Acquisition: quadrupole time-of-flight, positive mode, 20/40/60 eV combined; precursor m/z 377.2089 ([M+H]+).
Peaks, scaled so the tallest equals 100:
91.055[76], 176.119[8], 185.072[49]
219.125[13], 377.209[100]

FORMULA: C21H24N6O
SMILES: O=C(c1cnn(Cc2ccccc2)c1)N1CCCC(c2nnc3n2CCC3)C1
NAME: 1-(1-benzyl-1H-pyrazole-4-carbonyl)-3-{5H,6H,7H-pyrrolo[2,1-c][1,2,4]triazol-3-yl}piperidine
